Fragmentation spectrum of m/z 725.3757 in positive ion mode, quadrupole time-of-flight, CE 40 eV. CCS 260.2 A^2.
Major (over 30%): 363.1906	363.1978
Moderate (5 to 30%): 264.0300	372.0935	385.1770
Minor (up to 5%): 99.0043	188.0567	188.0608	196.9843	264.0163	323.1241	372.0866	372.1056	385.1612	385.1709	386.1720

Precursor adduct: [2M+H]+
Anyone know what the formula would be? C20H22N6O
Substructure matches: urea, benzene ring, pyrazole, pyrimidine
Identified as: 3-[1-(pyrimidin-2-yl)-1H-pyrazol-4-yl]-1-({6,7,8,9-tetrahydro-5H-benzo[7]annulen-7-yl}methyl)urea
Structure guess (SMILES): O=C(NCC1CCc2ccccc2CC1)Nc1cnn(-c2ncccn2)c1
